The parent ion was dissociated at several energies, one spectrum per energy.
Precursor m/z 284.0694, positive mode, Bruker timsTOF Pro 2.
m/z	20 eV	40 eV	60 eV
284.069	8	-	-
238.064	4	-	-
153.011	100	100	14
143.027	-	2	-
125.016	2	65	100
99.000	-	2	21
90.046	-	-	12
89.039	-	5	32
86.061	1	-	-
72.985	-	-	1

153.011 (C8H6ClO+) dominates at low energy and 125.016 (C7H6Cl+) at high energy.
ADDUCT	[M+H]+
FORMULA	C13H14ClNO4
SMILES	Cc1cc(C(=O)N2CCOC(C(=O)O)C2)ccc1Cl
